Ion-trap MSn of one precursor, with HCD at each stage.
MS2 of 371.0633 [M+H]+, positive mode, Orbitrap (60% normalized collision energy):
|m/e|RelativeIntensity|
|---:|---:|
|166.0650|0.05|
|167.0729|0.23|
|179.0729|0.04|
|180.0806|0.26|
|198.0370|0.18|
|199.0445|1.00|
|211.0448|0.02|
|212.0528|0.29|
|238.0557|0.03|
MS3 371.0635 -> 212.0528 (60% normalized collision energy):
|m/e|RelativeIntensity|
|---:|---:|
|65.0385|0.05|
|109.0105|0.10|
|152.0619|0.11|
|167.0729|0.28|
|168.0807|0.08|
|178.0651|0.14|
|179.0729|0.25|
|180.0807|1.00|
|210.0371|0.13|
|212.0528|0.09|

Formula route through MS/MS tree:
C17H15N4O2S2+ -(C4H5N3O2S)-> C13H10NS+
Q: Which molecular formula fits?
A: C17H14N4O2S2
Q: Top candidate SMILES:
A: NC(=O)CSc1nnc(CN2c3ccccc3Sc3ccccc32)o1
